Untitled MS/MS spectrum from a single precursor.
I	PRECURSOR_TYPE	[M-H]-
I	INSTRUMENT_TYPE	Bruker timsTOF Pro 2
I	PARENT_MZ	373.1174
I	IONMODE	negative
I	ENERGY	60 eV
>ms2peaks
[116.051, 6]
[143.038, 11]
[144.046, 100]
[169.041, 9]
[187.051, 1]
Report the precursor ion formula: C20H16F3N2O2-
Which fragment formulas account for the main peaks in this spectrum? 169.041 C10H5N2O-; 144.046 C9H6NO-; 143.038 C9H5NO-; 116.051 C8H6N-
Formula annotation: C20H17F3N2O2
Index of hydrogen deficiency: 12
SMILES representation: Cc1ccc(C(CC(F)(F)F)NC(=O)c2c[nH]c(=O)c3ccccc23)cc1
